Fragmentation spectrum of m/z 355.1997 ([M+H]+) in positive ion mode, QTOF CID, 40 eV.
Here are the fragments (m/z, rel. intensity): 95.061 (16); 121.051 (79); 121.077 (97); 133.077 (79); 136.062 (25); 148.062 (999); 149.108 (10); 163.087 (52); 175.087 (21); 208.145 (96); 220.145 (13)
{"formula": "C17H22N8O", "groups": "lactam, aniline nitrogen, pyrazole", "smiles": "CCN1C(=O)CCC(CNc2ccc3nncn3n2)C1c1cnn(C)c1"}
